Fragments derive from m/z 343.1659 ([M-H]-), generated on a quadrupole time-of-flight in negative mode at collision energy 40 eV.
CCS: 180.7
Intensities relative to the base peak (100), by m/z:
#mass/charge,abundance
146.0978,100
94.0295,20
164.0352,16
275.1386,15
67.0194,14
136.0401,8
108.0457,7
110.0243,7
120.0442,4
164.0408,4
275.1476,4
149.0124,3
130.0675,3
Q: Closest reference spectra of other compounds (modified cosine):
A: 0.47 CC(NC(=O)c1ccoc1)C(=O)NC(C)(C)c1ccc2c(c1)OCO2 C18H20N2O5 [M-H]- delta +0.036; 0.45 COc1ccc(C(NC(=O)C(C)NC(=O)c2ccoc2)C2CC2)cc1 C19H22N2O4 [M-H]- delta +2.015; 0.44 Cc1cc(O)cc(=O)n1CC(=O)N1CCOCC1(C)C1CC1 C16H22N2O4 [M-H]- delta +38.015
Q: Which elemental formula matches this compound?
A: C19H24N2O4
Q: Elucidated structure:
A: O=C(NC(C)C(=O)NCC(C)(C)c1ccccc1OC)c1ccoc1
Q: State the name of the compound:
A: 2-[(furan-3-yl)formamido]-N-[2-(2-methoxyphenyl)-2-methylpropyl]propanamide
